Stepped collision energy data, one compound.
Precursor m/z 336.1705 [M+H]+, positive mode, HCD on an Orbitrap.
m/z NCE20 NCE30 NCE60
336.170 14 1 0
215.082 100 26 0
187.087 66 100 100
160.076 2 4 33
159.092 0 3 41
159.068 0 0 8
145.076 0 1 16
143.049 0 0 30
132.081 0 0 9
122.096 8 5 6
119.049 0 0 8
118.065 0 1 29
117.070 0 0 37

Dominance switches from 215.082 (C12H11N2O2+) to 187.087 (C11H11N2O+) across the collision energy range.
Q: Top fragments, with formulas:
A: 215.082 C12H11N2O2+, 187.087 C11H11N2O+, 160.076 C10H10NO+, 159.092 C10H11N2+, 145.076 C9H9N2+, 143.049 C10H7O+, 118.065 C8H8N+
Q: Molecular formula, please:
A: C20H21N3O2
Q: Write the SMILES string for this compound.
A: Cc1ccc(-c2cc(=O)n(CC(=O)Nc3ccc(C)c(C)c3)[nH]2)cc1
Q: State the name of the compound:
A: N-(3,4-DIMETHYLPHENYL)-2-[3-(4-METHYLPHENYL)-5-OXO-2,5-DIHYDRO-1H-PYRAZOL-1-YL]ACETAMIDE
